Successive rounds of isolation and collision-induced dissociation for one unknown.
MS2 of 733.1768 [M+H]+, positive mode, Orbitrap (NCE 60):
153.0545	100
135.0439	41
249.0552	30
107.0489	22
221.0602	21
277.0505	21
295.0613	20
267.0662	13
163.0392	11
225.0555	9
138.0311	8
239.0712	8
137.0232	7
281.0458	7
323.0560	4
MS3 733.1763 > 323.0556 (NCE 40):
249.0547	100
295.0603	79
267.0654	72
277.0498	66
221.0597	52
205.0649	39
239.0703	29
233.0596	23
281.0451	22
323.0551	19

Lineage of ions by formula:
C37H33O16+ -(C19H22O10)-> C18H11O6+
FORMULA: C37H32O16
NAME: 9'-Methyl lithospermate B
SMILES: COC(=O)C(Cc1ccc(O)c(O)c1)OC(=O)C=Cc1ccc(O)c2c1C(C(=O)OC(Cc1ccc(O)c(O)c1)C(=O)O)C(c1ccc(O)c(O)c1)O2
